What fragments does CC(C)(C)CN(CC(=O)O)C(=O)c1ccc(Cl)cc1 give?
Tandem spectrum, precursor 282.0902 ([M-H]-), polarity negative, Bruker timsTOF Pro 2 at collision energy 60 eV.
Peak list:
111.0008 100 = C6H4Cl-, 130.0304 5 = C8H4NO-, 131.0380 10 = C8H5NO-, 135.0003 46, 135.0064 9, 144.0473 12 = C9H6NO-, 150.0121 6 = C8H5ClN-
